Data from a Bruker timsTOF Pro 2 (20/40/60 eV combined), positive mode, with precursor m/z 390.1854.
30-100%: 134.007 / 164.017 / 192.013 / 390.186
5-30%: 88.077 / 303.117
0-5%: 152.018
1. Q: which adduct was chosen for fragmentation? [M+H]+
2. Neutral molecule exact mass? 389.1773
3. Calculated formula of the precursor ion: C20H28N3O3S+
4. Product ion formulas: 303.117 C16H19N2O2S+; 192.013 C9H6NO2S+; 164.017 C8H6NOS+; 134.007 C7H4NS+; 88.077 C4H10NO+
5. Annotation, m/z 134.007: C7H4NS+
6. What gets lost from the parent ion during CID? C4H9NO (morpholine) to 303.117
7. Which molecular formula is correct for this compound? C20H27N3O3S
8. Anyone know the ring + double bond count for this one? 9
9. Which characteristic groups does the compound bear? amide; tertiary amine; pyridine; morpholine; thiophene
10. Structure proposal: O=C(Cn1ccc2sccc2c1=O)NCC1(N2CCOCC2)CCCCC1
